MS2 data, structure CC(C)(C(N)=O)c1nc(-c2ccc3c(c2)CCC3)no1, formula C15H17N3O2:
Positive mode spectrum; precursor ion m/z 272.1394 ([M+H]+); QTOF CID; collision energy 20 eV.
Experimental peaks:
272.1393 24
199.1237 56
185.0714 100
159.0924 42
114.0557 15
86.0601 39
Collision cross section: 166.8
